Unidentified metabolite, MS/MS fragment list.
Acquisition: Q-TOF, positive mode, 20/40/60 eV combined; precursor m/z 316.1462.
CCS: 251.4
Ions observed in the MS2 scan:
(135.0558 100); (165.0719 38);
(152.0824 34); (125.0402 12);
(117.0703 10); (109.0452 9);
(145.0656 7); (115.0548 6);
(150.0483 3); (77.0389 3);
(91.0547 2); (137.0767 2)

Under [M+H]+, neutral M equals 316.1462 - 1.0073 = 315.1389 Da.
Elemental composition C17H18FN3O2 (+2.0 ppm, RDBE 10), picked from 34 formulas within 10 ppm.
Peak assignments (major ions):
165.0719 C10H10FO+, loss of C7H9N3O
135.0558 C7H7N2O+, loss of C10H12FNO
125.0402 C7H6FO+, loss of C10H13N3O
117.0703 C9H9+, loss of C8H10FN3O2
115.0548 C9H7+, loss of C8H12FN3O2
109.0452 C7H6F+, loss of C10H13N3O2; fluorobenzyl
77.0389 C6H5+, loss of C11H14FN3O2; phenyl
Portions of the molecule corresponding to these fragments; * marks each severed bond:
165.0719 *C1CCCOc2c(F)cccc21
135.0558 *C(=O)c1cc2n(n1)CCC2
125.0402 *COc1c(*)cccc1F
Answer: C17H18FN3O2, O=C(NC1CCCOc2c(F)cccc21)c1cc2n(n1)CCC2
